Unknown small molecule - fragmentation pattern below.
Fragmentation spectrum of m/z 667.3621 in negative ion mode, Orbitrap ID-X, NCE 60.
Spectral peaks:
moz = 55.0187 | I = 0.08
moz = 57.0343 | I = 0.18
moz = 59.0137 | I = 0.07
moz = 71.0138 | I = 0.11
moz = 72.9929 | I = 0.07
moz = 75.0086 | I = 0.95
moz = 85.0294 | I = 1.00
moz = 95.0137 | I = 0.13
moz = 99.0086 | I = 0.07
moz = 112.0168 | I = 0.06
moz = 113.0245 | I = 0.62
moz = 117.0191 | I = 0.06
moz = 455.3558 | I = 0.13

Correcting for [M+Cl]-, the parent compound comes out at 667.3621 - 34.9694 = 632.3927 Da.
Candidates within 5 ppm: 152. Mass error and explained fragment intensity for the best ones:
C31H53N8O4P -0.1 ppm, 100%
C36H56O9 +0.4 ppm, 100%
C29H56N6O7S -0.7 ppm, 100%
C37H60O4S2 -1.0 ppm, 100%
Candidate C36H56O9 preferred (+0.4 ppm, RDBE 9); candidates such as C37H60O4S2 achieve the same coverage only with more heteroatom kinds.
Main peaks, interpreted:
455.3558 C30H47O3-, loss of C6H9ClO6
113.0245 C5H5O3-, loss of C31H51ClO6; hexuronic-acid or hexose ring fragment
95.0137 C5H3O2-, loss of C31H53ClO7
85.0294 C4H5O2-, loss of C32H51ClO7
75.0086 C2H3O3-, loss of C34H53ClO6
71.0138 C3H3O2-, loss of C33H53ClO7
57.0343 C3H5O-, loss of C33H51ClO8
Portions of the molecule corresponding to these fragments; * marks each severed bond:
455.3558 *OC1CCC2(C)C(CCC3(C)C2CC=C2C4CC(C)(C)CCC4(C(=O)O)CCC23C)C1(C)C
75.0086 *OC(*)C(=O)O
Assigned: Calenduloside E / C36H56O9 / CC1(C)CCC2(C(=O)O)CCC3(C)C(=CCC4C5(C)CCC(OC6OC(C(=O)O)C(O)C(O)C6O)C(C)(C)C5CCC43C)C2C1
Predicted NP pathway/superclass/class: Terpenoids > Triterpenoids
Organism(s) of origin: Hedera taurica, Aralia elata, Hedera helix, Hedera canariensis and 10 more
